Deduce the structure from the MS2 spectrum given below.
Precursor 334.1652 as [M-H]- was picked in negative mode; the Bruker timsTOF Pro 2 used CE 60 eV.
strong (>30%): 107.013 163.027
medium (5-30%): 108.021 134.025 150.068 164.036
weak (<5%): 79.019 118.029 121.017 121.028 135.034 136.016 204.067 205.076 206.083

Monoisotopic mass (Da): 335.1733. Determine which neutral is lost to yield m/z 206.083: C7H12O2. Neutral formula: C18H25NO5. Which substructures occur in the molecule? carboxylic acid, amide, benzene ring, pyrrolidine. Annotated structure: CCCOc1ccc(C(=O)N2CCC(C(=O)O)C2)cc1OCCC. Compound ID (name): 1-(3,4-dipropoxybenzoyl)pyrrolidine-3-carboxylic acid.
